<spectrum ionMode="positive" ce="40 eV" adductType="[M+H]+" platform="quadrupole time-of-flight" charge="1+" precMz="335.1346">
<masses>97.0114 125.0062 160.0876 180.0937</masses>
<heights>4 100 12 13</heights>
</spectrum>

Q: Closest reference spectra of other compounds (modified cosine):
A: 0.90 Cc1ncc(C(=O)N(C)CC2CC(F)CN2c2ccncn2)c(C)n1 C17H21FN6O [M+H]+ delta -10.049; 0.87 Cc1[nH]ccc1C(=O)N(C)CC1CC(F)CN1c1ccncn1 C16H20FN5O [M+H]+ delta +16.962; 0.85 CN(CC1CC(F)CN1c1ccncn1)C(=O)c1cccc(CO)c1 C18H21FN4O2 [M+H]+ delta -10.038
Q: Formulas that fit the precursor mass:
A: C8H21ClF2N8S (+2.0 ppm), C16H19FN4OS (+2.9 ppm), C11H22N6O2S2 (+8.3 ppm); 62 CHNOPSFCl formulas within 10 ppm
Q: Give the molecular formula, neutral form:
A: C16H19FN4OS
Q: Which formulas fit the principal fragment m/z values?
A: 180.0937 C9H11FN3+; 125.0062 C6H5OS+
Q: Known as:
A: N-{[(2S,4S)-4-fluoro-1-(pyridazin-3-yl)pyrrolidin-2-yl]methyl}-N,4-dimethylthiophene-3-carboxamide
Q: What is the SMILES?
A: Cc1cscc1C(=O)N(C)CC1CC(F)CN1c1cccnn1
